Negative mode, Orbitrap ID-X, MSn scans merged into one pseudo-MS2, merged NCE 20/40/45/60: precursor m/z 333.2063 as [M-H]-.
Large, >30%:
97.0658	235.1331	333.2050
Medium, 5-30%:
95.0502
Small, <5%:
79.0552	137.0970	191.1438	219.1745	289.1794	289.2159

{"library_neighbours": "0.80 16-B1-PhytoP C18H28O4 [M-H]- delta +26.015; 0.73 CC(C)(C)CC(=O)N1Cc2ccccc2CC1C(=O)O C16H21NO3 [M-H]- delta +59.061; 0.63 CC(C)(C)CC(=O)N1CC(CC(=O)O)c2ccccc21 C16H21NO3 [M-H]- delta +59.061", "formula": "C20H30O4", "fragments": "289.1794 C18H25O3-, 235.1331 C14H19O3-, 191.1438 C13H19O-, 97.0658 C6H9O-, 95.0502 C6H7O-", "class": "Organooxygen compounds / Alcohols and polyols", "name": "challenge-153", "smiles": "C(=O)(O)C1(C)CCCC2(C)C(=O)C3(CCC12)CC(C)(C=C)CC3O"}
